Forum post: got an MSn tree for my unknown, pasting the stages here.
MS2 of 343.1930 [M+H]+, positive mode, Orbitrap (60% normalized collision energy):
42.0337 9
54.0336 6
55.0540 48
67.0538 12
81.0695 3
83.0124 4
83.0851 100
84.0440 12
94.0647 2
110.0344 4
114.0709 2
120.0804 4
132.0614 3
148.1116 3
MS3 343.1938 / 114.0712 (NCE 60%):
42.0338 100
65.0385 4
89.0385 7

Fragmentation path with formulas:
C16H25F2N4O2+, minus C10H16FN3O2 gives C6H9FN+
1. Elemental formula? C16H24F2N4O2
2. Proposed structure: Cc1c(C(=O)N2CCC(F)(F)C(CO)C2)nnn1CC1CCCC1
